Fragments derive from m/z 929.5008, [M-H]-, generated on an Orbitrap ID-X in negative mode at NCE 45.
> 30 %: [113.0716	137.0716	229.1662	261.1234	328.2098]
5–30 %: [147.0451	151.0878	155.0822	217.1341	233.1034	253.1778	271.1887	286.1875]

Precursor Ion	C46H65N12O9-
Fragments	271.1887 C11H23N6O2-, 261.1234 C14H17N2O3-, 253.1778 C11H21N6O-, 217.1341 C13H17N2O-, 147.0451 C9H7O2-
Formula	C46H66N12O9
Rdbe	20
Class	Amino acids, peptides, and analogues
Name	Angiotensin iii
Smiles	CCC(C)C(NC(=O)C(Cc1ccc(O)cc1)NC(=O)C(NC(=O)C(N)CCCN=C(N)N)C(C)C)C(=O)NC(Cc1cnc[nH]1)C(=O)N1CCCC1C(=O)NC(Cc1ccccc1)C(=O)O
